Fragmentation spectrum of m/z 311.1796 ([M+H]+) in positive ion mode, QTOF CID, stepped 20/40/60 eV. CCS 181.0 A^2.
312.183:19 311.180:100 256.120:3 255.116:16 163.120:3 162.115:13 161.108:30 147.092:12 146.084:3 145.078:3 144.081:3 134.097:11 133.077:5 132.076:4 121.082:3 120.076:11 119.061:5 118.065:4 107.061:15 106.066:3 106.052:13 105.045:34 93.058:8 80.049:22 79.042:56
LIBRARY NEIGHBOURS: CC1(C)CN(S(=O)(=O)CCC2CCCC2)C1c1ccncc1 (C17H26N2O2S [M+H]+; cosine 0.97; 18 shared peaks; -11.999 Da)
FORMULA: C16H26N2O2S
SMILES: c1cc(C2N(S(=O)(=O)CC(CC)CC)CC2(C)C)ccn1
